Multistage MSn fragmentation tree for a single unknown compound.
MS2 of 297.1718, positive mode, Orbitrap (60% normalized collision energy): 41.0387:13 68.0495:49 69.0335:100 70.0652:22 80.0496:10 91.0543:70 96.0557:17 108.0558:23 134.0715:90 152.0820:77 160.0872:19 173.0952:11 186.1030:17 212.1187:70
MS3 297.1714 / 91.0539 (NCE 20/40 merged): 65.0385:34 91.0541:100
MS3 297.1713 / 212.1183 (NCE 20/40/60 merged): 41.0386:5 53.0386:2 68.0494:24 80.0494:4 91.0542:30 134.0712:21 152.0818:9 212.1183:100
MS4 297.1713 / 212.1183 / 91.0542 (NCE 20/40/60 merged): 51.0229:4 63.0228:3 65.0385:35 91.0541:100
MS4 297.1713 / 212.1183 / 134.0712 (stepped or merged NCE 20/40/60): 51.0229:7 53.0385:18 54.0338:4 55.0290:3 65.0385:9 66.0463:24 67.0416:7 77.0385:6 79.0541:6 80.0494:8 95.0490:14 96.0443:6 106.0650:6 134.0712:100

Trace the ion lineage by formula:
C17H21N4O+, minus C10H14N4O gives C7H7+
C17H21N4O+, minus C4H7NO gives C13H14N3+, minus C6H7N3 gives C7H7+
C17H21N4O+, minus C4H7NO gives C13H14N3+, minus C6H6 gives C7H8N3+
Ionized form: [M+H]+. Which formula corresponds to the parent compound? C17H20N4O. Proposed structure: O=C(NC1CCc2nnc(Cc3ccccc3)n2C1)C1CC1.
